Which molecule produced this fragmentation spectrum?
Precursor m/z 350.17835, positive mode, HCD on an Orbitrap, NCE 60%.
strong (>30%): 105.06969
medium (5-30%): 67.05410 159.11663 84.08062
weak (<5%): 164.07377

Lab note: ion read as [M+H]+, so M = 350.17835 - 1.0073 = 349.1711 Da.
Formula: C19H27NO3S, -0.3 ppm, RDBE 7 (one of 18 candidates at 5 ppm).
Fragments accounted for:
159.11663 C12H15+, loss of C7H13NO3S
105.06969 C8H9+, loss of C11H19NO3S
84.08062 C5H10N+, loss of C14H18O3S; tetrahydropyridinium (piperidine type)
67.05410 C5H7+, loss of C14H21NO3S
We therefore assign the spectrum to C1CCC(S(C)(=O)=O)CN1C(=O)C1(c2cccc(C)c2)CCCC1, a compound of formula C19H27NO3S.
